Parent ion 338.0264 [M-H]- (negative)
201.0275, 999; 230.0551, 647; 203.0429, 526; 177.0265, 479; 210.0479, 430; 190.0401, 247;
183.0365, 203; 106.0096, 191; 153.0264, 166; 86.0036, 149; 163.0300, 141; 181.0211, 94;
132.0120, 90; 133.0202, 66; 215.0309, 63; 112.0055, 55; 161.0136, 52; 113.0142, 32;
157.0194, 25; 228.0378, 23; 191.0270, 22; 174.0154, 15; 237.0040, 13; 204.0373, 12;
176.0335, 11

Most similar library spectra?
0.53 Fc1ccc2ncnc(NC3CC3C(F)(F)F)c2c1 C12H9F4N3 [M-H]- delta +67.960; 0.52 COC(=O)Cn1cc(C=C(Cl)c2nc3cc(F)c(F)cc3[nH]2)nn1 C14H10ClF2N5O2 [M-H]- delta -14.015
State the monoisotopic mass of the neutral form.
339.0335
Candidate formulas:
C13H8ClF2N5O2 (+0.6 ppm), C12H13Cl2F2N3O2 (-4.8 ppm), C8H10F5N3O4S (+7.3 ppm), C10H18Cl2F2NO3P (-9.6 ppm); 107 CHNOPSFCl formulas within 10 ppm
Write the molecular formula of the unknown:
C13H8ClF2N5O2
Name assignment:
2-{4-[2-chloro-2-(5,6-difluoro-1H-1,3-benzodiazol-2-yl)ethenyl]-1H-1,2,3-triazol-1-yl}acetic acid
Annotation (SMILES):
O=C(O)Cn1cc(C=C(Cl)c2nc3cc(F)c(F)cc3[nH]2)nn1
Instrument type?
Bruker timsTOF Pro 2
Collision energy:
60 eV
CCS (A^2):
180.1
